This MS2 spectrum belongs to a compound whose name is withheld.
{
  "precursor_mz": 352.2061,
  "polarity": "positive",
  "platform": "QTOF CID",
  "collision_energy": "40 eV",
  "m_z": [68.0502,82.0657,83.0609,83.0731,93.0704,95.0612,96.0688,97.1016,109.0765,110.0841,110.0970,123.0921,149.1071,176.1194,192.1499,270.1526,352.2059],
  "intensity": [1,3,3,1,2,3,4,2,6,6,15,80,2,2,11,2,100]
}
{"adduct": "[M+H]+", "neutral_mass": "351.1980", "precursor_ion": "C18H30N3O2S+", "fragments": "192.1499 C11H18N3+, 123.0921 C7H11N2+, 110.0970 C7H12N+, 110.0841 C6H10N2+, 109.0765 C6H9N2+, 96.0688 C5H8N2+, 82.0657 C5H8N+", "formula": "C18H29N3O2S", "rdbe": "6", "groups": "sulfonamide, piperidine, pyrrolidine, pyrazole", "smiles": "C1(CCS(=O)(=O)N2C3CCC2CC(c2ccnn2C)C3)CCCC1"}
